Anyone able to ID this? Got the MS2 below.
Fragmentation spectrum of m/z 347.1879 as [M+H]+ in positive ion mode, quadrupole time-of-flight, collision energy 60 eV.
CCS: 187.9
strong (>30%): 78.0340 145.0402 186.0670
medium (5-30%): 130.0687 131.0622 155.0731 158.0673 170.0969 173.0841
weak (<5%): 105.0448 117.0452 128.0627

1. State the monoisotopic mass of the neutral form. 346.1794
2. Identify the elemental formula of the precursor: C21H23N4O+
3. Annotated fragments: 186.0670 C10H8N3O+; 173.0841 C9H9N4+; 170.0969 C12H12N+; 145.0402 C8H5N2O+; 78.0340 C5H4N+
4. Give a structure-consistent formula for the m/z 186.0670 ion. C10H8N3O+
5. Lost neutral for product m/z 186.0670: C11H15N
6. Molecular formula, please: C21H22N4O
7. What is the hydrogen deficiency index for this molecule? 13
8. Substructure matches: amide; benzene ring; pyridine; pyrazole
9. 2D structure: Cc1cc(C)c2c(c1)CCN(C(=O)c1cnn(-c3ccccn3)c1C)C2
